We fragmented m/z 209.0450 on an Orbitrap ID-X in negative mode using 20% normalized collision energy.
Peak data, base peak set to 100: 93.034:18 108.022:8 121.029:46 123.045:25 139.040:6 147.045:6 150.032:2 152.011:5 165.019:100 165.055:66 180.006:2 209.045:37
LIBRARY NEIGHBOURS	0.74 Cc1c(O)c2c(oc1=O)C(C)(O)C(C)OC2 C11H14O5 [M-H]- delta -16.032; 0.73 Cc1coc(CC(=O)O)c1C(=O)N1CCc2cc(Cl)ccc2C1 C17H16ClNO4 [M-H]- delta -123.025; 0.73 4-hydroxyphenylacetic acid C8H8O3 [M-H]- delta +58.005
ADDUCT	[M-H]-
NEUTRAL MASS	210.0528
FORMULA	C10H10O5
CLASS	Benzene and substituted derivatives / Benzoic acids and derivatives
NP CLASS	Shikimates and Phenylpropanoids > Coumarins
SMILES	C1(C)OC(=O)c2c(O)ccc(O)c2C1O
REPORTED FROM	Paraconiothyrium sporulosum
